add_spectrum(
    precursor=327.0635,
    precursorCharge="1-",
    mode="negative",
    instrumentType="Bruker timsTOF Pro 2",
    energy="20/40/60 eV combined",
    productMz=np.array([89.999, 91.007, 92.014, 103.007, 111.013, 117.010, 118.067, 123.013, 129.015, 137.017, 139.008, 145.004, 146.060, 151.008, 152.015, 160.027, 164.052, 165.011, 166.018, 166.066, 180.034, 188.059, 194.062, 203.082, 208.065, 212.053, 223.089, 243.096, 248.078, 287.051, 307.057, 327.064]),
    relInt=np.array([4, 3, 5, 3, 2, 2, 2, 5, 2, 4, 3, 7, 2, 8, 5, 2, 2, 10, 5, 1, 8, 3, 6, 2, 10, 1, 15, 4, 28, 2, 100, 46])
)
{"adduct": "[M-H]-", "neutral_mass": "328.0705", "formula": "C11H15F3N2O4S", "precursor_ion": "C11H14F3N2O4S-", "fragments": "307.057 C11H13F2N2O4S-, 194.062 C10H9FNO2-", "neutral_losses": "FH (hydrogen fluoride) to 307.057", "name": "5-(methylsulfamoyl)-N-propyl-N-(2,2,2-trifluoroethyl)furan-2-carboxamide", "smiles": "CCCN(CC(F)(F)F)C(=O)c1ccc(S(=O)(=O)NC)o1"}
